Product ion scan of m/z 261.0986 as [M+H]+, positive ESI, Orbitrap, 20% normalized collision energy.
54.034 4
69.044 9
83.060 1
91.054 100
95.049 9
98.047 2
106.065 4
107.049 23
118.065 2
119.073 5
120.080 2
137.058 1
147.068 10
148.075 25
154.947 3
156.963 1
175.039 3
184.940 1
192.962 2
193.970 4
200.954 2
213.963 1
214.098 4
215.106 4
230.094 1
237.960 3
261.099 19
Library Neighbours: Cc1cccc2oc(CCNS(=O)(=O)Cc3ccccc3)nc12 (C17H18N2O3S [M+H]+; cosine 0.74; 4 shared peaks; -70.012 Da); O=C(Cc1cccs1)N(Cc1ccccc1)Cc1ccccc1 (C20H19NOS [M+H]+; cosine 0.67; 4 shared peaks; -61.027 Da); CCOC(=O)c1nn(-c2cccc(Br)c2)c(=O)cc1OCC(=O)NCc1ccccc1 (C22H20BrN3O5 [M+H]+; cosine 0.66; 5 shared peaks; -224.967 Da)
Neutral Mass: 260.0909
Candidate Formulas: C12H12N4O3 (+1.5 ppm), C12H20O2S2 (+3.3 ppm), C9H19ClF2N2S (-4.7 ppm); 13 CHNOPSFCl formulas within 5 ppm
Formula: C12H12N4O3
Precursor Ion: C12H13N4O3+
Diagnostic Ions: 91.054 = benzyl/tropylium
Smiles: O=C(Cn1ccnc1[N+](=O)[O-])NCc1ccccc1
Name: Benznidazole
